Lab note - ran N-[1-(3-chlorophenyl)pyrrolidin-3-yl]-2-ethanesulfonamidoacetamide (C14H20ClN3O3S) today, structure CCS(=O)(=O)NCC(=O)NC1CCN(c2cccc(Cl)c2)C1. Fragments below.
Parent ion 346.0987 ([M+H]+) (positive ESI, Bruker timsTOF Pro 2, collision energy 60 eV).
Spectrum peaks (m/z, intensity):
111.000 100 C6H4Cl+, 138.011 94 C7H5ClN+, 180.058 50 C10H11ClN+, 140.027 44 C7H7ClN+, 178.042 38 C10H9ClN+, 117.058 19 C8H7N+, 143.073 18 C10H9N+, 144.081 18 C10H10N+, 130.066 17 C9H8N+, 164.027 14 C9H7ClN+, 139.010 13, 145.089 8 C10H11N+, 104.050 7 C7H6N+, 152.027 7 C8H7ClN+, 75.023 6 C6H3+, 77.039 4 C6H5+
